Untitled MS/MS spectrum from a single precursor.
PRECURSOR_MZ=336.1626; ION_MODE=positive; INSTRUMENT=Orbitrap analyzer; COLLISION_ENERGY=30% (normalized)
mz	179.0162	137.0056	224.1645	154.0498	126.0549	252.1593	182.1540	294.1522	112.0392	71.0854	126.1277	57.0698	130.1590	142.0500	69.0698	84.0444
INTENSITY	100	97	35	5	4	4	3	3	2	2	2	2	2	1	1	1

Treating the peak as [M+H]+ leaves a neutral of 336.1626 - 1.0073 = 335.1553 Da.
Of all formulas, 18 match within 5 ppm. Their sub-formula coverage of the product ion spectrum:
C18H25NO3S -0.6 ppm, 100%
C12H26N5O2PS +2.5 ppm, 58%
C11H22FN7O2S +4.0 ppm, 58%
Anyone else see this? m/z 154.0498 fits C7H8NO3+ from C18H25NO3S but nothing from C12H26N5O2PS.
Of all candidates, C18H25NO3S explains the product ions best (-0.6 ppm, RDBE 7).
Subformula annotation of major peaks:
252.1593 C14H22NO3+, loss of C4H4S
224.1645 C13H22NO2+, loss of C5H4OS
182.1540 C11H20NO+, loss of C7H6O2S
179.0162 C9H7O2S+, loss of C9H19NO
154.0498 C7H8NO3+, loss of C11H18S
137.0056 C7H5OS+, loss of C11H21NO2
126.0549 C6H8NO2+, loss of C12H18OS
Assign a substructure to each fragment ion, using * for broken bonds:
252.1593 *C1C(C(C)=O)=C(O)C(=O)N1CC(CC)CCCC
179.0162 *C(O)=C(C(C)=O)C(*)c1cccs1
154.0498 *CN1C(=O)C(O)=C(C(C)=O)C1*
Answer: 4-acetyl-1-(2-ethylhexyl)-3-hydroxy-5-(2-thienyl)-1,5-dihydro-2H-pyrrol-2-one; C18H25NO3S; CCCCC(CC)CN1C(=O)C(O)=C(C(C)=O)C1c1cccs1
